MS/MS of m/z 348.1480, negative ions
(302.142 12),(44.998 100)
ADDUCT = [M+HCOO]-
FORMULA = C15H18FN5O
NEUTRAL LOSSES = CH2O2 (formic acid from the adduct) to 302.142
GROUPS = amide, benzene ring, aryl fluoride
SMILES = CC(NC(=O)C1CCNc2c1nnn2C)c1ccc(F)cc1
INSTRUMENT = Orbitrap ID-X
COLLISION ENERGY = 20% (normalized)
